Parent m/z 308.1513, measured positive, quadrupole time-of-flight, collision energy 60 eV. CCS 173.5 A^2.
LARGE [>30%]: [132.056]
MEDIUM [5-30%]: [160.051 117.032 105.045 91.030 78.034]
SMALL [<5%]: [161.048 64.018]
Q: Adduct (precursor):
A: [M+H]+
Q: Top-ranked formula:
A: C17H17N5O
Q: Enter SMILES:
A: Cn1cnc2cc(C(=O)N(Cc3ccccn3)C3CC3)cnc21
